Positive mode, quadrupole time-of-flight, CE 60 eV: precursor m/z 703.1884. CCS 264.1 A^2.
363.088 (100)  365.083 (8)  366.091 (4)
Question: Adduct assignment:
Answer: [2M+Na]+
Question: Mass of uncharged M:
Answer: 340.0990
Question: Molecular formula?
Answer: C16H18ClFN2O3
